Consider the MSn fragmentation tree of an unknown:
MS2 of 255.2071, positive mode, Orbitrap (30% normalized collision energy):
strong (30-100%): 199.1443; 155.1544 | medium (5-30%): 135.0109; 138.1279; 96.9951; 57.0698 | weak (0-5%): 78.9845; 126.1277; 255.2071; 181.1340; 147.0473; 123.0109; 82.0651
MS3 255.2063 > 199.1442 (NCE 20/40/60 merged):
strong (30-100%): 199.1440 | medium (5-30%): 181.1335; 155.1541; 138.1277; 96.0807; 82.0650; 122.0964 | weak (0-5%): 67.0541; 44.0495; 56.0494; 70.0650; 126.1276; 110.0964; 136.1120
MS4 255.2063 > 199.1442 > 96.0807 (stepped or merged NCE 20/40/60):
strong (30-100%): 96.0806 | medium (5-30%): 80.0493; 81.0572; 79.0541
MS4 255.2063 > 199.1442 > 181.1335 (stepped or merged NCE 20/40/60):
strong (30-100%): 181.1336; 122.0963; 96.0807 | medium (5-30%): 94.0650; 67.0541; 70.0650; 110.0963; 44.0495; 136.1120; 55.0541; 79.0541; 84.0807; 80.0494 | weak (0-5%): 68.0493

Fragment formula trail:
C14H27N2O2+ -(C4H8)-> C10H19N2O2+ -(C4H9NO2)-> C6H10N+
C14H27N2O2+ -(C4H8)-> C10H19N2O2+ -(H2O)-> C10H17N2O+
ADDUCT	[M+H]+
FORMULA	C14H26N2O2
SMILES	CC(C)(C)OC(=O)N1CC(CC2CCNCC2)C1
